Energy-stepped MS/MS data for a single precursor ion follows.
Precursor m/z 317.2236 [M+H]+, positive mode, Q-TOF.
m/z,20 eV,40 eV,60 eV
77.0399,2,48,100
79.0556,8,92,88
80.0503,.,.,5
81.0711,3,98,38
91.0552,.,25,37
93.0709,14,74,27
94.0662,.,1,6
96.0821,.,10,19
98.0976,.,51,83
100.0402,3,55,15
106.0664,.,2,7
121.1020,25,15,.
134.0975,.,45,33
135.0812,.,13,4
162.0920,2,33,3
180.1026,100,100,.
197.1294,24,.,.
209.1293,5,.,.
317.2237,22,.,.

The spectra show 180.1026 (C10H14NO2+) as the strongest signal at low energy, with 77.0399 (C6H5+) taking its place at high energy.
FORMULA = C19H28N2O2
SMILES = C1N(C(=O)CCc2ncc(C(C)(C)C)o2)C(C2CC2)C12CCC2
